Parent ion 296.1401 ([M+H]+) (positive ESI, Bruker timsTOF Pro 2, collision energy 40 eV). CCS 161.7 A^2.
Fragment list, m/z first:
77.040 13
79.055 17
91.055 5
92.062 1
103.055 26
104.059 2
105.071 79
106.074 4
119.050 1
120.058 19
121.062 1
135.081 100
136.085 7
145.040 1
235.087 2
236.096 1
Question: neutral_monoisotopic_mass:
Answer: 295.1321
Question: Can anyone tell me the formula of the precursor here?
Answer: C17H18N3O2+
Question: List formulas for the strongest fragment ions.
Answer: 135.081 C9H11O+, 105.071 C8H9+, 103.055 C8H7+, 91.055 C7H7+, 79.055 C6H7+, 77.040 C6H5+
Question: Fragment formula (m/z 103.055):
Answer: C8H7+
Question: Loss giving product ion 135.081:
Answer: C8H7N3O
Question: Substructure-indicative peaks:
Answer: 91.055 = benzyl/tropylium, 77.040 = phenyl
Question: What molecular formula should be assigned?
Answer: C17H17N3O2
Question: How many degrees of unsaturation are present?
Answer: 11
Question: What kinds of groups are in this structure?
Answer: methoxy, aniline nitrogen, benzene ring, pyrimidine
Question: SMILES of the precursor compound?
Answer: COc1ccc(CCNc2nc3ccccc3c(=O)[nH]2)cc1
